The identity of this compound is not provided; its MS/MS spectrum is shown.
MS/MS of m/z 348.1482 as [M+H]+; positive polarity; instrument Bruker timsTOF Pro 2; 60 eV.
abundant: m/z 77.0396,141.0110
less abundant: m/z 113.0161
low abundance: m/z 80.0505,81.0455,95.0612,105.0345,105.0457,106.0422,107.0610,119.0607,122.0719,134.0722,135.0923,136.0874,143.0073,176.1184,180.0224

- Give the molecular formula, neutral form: C18H22ClN3O2
- Which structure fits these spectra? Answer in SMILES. Oc1cc(Cl)cc(CNC2CCOC2c2cnn(CC3CC3)c2)c1
